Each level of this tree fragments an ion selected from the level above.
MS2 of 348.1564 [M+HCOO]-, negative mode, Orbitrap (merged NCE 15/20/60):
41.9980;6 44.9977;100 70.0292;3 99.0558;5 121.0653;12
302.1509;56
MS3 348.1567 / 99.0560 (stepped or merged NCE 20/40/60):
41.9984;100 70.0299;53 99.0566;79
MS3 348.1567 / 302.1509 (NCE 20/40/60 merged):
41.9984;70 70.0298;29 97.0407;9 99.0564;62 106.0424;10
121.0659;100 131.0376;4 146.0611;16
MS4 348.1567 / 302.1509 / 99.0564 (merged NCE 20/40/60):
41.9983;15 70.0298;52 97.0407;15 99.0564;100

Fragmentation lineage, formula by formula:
C17H22N3O5-, minus C13H15NO4 gives C4H7N2O-
C17H22N3O5-, minus CH2O2 gives C16H20N3O3-, minus C12H13NO2 gives C4H7N2O-
Q: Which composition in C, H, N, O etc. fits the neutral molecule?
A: C16H21N3O3
Q: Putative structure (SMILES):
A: C1CN(C(=O)NC2CCOc3c(CC)cccc32)CC(=O)N1
